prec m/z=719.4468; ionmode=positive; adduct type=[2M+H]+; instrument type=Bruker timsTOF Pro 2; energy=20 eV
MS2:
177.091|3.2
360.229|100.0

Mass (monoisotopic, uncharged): 359.2209
Formula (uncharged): C20H29N3O3
Determine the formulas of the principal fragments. 360.229 C20H30N3O3+; 177.091 C11H13O2+
Molecular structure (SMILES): CC(C)N1C(=O)NC2CN(Cc3ccc4c(c3)OCCCCO4)CCC21
